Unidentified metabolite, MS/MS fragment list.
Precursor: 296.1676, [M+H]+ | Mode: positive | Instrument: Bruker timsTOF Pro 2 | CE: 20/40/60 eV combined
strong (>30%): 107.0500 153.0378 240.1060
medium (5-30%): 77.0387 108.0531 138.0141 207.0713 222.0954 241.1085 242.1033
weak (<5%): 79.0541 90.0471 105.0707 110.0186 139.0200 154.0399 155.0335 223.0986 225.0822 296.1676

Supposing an [M+H]+ ion, M works out to 296.1676 - 1.0073 = 295.1603 Da.
Mass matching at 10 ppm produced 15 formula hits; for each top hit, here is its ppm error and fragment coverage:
C16H25NO2S -0.9 ppm, 87%
C11H26ClN5S +2.0 ppm, 75%
C16H22FNO3 +6.6 ppm, 68%
C13H27Cl2N3 +7.2 ppm, 62%
The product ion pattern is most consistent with C16H25NO2S (mass error -0.9 ppm, RDBE 5).
Which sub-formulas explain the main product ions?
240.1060 C12H18NO2S+, loss of C4H8
222.0954 C12H16NOS+, loss of C4H10O
207.0713 C11H13NOS+, loss of C5H13O
153.0378 C8H9OS+, loss of C8H17NO
138.0141 C7H6OS+, loss of C9H20NO
107.0500 C7H7O+, loss of C9H19NOS
77.0387 C6H5+, loss of C10H21NO2S; phenyl
Rough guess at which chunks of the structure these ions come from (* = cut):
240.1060 *OC(C)(C)C(*)NCc1ccc(S(C)=O)cc1
222.0954 *C(NCc1ccc(S(C)=O)cc1)C(*)(C)C
153.0378 *Cc1ccc(S(C)=O)cc1
138.0141 *c1ccc(S(C)=O)cc1
Everything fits CS(=O)c1ccc(CNC2CC(C)(C)OC2(C)C)cc1, a C16H25NO2S molecule.
